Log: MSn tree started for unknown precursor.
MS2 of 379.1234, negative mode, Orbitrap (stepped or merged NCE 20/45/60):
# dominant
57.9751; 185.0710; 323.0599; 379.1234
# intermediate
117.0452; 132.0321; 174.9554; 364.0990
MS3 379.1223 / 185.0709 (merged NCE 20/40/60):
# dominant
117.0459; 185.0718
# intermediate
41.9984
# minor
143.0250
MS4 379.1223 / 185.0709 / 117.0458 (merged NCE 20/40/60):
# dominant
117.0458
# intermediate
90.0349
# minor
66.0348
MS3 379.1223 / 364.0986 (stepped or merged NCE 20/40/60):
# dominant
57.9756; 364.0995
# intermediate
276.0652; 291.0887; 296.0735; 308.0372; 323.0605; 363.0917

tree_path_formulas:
C20H19N4O2S-, minus CH3 gives C19H16N4O2S-
1. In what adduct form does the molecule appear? [M-H]-
2. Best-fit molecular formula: C20H20N4O2S
3. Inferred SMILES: COc1ccc(N(C)c2nnc(-c3ccc(NC(=O)C4CC4)cc3)s2)cc1
